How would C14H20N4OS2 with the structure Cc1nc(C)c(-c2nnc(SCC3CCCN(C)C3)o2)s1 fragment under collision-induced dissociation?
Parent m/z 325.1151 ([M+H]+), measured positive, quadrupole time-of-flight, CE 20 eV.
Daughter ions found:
325.1161	100	C14H21N4OS2+
189.0874	3
187.0907	54
151.0870	3
144.0848	29	C7H14NS+
132.0813	3
123.0923	2
112.1125	27	C7H14N+
